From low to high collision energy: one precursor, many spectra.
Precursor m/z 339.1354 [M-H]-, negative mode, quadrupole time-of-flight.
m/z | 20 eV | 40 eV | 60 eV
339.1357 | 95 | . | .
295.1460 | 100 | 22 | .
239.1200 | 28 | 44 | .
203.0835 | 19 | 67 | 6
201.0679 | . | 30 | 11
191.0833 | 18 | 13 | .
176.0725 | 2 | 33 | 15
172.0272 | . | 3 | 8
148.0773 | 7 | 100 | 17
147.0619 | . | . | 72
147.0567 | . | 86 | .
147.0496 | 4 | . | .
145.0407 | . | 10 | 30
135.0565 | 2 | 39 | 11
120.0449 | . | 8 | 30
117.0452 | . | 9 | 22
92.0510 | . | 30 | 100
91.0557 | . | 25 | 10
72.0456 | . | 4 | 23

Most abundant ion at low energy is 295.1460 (C18H19N2O2-); at high energy it is 92.0510 (C6H6N-).
- Formula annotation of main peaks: 295.1460 C18H19N2O2-, 239.1200 C15H15N2O-, 203.0835 C11H11N2O2-, 201.0679 C11H9N2O2-, 191.0833 C10H11N2O2-, 176.0725 C10H10NO2-, 148.0773 C9H10NO-, 147.0567 C8H7N2O-
- Which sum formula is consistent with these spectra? C19H20N2O4
- Identified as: 3-phenyl-2-[(3-propanamidophenyl)formamido]propanoic acid
- Annotation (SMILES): C(=O)(CC)Nc1cccc(C(=O)NC(Cc2ccccc2)C(=O)O)c1
